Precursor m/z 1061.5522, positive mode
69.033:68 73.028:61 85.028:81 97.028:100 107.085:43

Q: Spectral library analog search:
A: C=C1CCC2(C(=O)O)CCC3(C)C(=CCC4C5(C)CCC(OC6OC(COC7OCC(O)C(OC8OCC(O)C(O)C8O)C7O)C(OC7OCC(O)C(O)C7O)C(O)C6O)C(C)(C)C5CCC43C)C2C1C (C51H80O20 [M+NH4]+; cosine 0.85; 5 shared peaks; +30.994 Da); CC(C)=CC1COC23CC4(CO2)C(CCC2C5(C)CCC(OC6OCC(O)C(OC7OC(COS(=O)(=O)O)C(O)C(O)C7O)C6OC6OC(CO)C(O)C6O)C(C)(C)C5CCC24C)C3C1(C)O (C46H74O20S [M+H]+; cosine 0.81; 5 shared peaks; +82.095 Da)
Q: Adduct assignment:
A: [M+H]+
Q: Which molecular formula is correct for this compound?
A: C52H84O22
Q: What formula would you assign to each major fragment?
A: 97.028 C5H5O2+; 85.028 C4H5O2+; 73.028 C3H5O2+; 69.033 C4H5O+
Q: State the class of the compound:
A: Lipids and lipid-like molecules > Prenol lipids
Q: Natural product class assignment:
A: Terpenoids / Triterpenoids
Q: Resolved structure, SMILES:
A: CC12CCC3C(C)(C)C(OC4OCC(OC5OC(CO)C(O)C(O)C5OC5OCC(O)C(O)C5O)C(O)C4OC4OC(CO)C(O)C(O)C4O)CCC3(C)C1CCC13OCC4(CCC(C)(C=O)CC41)C(O)CC23C
Q: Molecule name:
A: Ardisiacrispin A
Q: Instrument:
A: Orbitrap ID-X
Q: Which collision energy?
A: 60% (normalized)
